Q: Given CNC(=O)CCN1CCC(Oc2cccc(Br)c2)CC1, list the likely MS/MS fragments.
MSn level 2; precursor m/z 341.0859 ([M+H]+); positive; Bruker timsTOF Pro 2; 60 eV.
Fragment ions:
82.065 277 C5H8N+
96.081 524 C6H10N+
104.062 356 C8H8+
131.050 999 C9H7O+
145.065 382 C10H9O+
146.073 739 C10H10O+
154.949 306 C6H4Br+
